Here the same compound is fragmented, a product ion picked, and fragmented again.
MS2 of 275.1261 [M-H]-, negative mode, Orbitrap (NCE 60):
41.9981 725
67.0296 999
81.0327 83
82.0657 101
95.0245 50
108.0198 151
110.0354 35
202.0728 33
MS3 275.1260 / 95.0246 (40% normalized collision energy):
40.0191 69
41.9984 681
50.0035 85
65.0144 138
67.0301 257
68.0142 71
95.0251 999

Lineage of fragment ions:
C12H15N6O2-, minus C8H12N4O gives C4H3N2O-
1. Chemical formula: C12H16N6O2
2. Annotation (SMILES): c1cnn(C(C)C)c1C(=O)Nc1cnn(CC(N)=O)c1
